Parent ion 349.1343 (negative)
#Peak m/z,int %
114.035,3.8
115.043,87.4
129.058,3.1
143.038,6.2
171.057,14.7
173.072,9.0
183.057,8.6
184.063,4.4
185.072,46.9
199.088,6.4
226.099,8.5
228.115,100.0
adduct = [M-H]-
neutral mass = 350.1413
candidate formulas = C16H22N4O3S (+0.9 ppm), C24H18N2O (-1.0 ppm), C13H26ClF3N2OS (+2.7 ppm), C16H27FO3S2 (+8.6 ppm), C12H23F4N2O3P (+9.5 ppm); 70 CHNOPSFCl formulas within 10 ppm
formula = C16H22N4O3S
smiles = CC(C)NS(=O)(=O)N1CCN(C(=O)c2ccc3[nH]ccc3c2)CC1
instrument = Bruker timsTOF Pro 2
collision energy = 60 eV
ccs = 187.7
